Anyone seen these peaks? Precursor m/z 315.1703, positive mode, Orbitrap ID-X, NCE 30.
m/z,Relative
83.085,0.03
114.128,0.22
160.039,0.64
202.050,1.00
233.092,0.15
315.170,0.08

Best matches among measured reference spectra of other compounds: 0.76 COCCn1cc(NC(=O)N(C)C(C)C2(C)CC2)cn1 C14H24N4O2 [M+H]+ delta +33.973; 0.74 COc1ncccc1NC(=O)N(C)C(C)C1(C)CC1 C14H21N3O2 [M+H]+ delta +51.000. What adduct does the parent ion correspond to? [M+H]+. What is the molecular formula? C18H22N2O3. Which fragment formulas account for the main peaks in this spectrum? 202.050 C11H8NO3+; 160.039 C9H6NO2+; 114.128 C7H16N+. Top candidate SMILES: CN(C(=O)CCN1C(=O)c2ccccc2C1=O)C1CCCCC1.
